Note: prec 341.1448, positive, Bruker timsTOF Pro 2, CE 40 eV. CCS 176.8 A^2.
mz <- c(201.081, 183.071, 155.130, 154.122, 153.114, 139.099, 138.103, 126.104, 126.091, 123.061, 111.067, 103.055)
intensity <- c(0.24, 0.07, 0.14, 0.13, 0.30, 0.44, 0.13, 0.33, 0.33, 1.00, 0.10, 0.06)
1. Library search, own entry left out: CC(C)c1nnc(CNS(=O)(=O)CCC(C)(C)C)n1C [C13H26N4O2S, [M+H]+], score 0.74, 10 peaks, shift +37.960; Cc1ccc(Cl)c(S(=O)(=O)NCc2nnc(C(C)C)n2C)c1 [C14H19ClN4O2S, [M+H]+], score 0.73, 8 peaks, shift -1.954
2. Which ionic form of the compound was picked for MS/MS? [M+H]+
3. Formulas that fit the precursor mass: C17H25ClN2OS (-0.3 ppm), C15H21FN4O2S (+1.8 ppm), C12H23Cl2FN6 (+8.8 ppm), C19H23ClF2O (-8.9 ppm), C13H20F4N4S (+8.9 ppm); 61 CHNOPSFCl formulas within 10 ppm
4. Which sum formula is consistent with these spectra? C15H21FN4O2S
5. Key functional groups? sulfonamide; benzene ring; aryl fluoride
6. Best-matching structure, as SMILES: CC(C)c1nnc(CNS(=O)(=O)Cc2ccc(C)c(F)c2)n1C
